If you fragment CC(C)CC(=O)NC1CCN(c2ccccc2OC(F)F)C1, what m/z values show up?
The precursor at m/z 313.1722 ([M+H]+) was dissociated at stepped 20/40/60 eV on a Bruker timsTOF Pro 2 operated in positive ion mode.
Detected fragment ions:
LARGE (>30%)	313.173 [C16H23F2N2O2+]; 212.089 [C11H12F2NO+]
MEDIUM (5-30%)	172.076; 229.116 [C11H15F2N2O+]; 273.161 [C16H21N2O2+]
SMALL (<5%)	154.123 [C9H16NO+]; 209.109 [C11H14FN2O+]; 152.051 [C8H7FNO+]; 161.074; 189.103; 160.076; 144.081 [C10H10N+]
